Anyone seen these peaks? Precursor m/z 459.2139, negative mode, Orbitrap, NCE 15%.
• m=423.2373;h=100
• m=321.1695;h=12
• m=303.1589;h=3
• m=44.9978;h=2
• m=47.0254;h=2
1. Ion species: [M+Cl]-
2. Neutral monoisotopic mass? 424.2461
3. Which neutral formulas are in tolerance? C17H37N4O6P (-1.4 ppm), C23H36O7 (-3.8 ppm), C19H41ClN4S2 (-3.8 ppm); 33 CHNOPSFCl formulas within 5 ppm
4. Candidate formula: C23H36O7
5. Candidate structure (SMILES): CCC(C)C(=O)OC1CC(O)C=C2C=CC(C)C(CCC(O)CC(O)CC(=O)O)C21
6. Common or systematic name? pravastatin
7. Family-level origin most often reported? Trichocomaceae
